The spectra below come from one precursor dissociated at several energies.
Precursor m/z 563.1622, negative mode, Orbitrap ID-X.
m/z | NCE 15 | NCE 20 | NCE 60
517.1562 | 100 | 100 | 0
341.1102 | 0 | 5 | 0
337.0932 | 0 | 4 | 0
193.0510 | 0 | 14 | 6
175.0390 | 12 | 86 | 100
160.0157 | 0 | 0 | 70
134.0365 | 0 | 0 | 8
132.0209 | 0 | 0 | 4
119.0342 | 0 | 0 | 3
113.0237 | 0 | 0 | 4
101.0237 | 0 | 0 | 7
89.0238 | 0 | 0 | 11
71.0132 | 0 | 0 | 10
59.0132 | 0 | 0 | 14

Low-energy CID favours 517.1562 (C22H29O14-), whereas high-energy CID favours 175.0390 (C10H7O3-).
Which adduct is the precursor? [M+HCOO]-. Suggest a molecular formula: C22H30O14. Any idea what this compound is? Sibiricose A5. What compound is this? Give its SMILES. O=C(C=Cc1ccc(O)c(OC)c1)OC1C(O)C(CO)OC1(CO)OC1OC(CO)C(O)C(O)C1O.
